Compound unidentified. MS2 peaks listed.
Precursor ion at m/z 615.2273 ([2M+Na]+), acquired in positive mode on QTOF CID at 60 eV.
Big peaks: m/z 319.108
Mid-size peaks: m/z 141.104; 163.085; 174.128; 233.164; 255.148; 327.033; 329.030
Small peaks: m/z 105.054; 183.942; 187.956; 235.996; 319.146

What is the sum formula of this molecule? C14H20N2O3S. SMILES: C1(NC(C)=O)CCCN(S(=O)(=O)Cc2ccccc2)C1.
